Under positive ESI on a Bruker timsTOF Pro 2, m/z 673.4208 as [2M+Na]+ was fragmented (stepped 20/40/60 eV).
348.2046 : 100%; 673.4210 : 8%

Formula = C20H27N3O
Precursor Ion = C40H54N6NaO2+
Fragments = 348.2046 C20H27N3NaO+
Rdbe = 9
